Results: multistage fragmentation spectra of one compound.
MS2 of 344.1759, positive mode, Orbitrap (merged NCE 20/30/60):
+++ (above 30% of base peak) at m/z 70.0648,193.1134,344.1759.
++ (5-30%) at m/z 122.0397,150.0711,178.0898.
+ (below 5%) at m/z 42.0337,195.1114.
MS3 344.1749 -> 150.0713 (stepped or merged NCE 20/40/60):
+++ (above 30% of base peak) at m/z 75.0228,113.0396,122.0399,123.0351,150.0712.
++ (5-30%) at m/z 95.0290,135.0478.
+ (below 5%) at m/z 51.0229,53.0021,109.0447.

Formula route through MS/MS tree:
C19H23FN3O2+ -(C10H14N2O2)-> C9H9FN+
Which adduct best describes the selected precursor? [M+H]+. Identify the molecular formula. C19H22FN3O2. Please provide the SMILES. Cc1ccc(O)c(NC(=O)CN2CCN(c3ccc(F)cc3)CC2)c1.
